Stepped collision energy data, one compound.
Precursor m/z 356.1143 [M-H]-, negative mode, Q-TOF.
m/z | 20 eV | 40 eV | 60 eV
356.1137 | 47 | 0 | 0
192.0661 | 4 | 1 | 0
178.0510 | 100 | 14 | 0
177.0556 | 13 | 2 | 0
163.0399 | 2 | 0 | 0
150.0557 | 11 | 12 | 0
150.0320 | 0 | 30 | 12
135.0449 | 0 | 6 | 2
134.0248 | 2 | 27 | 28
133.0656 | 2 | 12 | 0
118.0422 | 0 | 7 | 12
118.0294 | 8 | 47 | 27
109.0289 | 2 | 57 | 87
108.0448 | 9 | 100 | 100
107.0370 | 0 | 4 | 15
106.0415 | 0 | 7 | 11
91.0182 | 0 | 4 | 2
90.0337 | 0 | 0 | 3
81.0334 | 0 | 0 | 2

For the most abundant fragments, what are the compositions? 178.0510 C9H8NO3-; 177.0556 C10H9O3-; 150.0557 C8H8NO2-; 150.0320 C8H6O3-; 134.0248 C7H4NO2-; 133.0656 C9H9O-; 118.0422 C8H6O-; 118.0294 C7H4NO-
From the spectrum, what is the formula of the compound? C19H19NO6
Proposed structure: COc1cc(C(=O)O)ccc1CCNC(=O)C1COc2ccccc2O1
